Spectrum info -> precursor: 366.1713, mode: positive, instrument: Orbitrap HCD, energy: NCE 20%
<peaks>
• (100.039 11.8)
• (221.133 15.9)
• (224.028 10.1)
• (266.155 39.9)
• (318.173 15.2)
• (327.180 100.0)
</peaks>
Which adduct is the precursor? [M+H-H2O]+. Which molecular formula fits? C22H25NO5. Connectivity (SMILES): CC(CC(Cc1ccc(-c2ccccc2)cc1)NC(=O)CCC(=O)O)C(=O)O. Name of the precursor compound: Sacubitrilat.
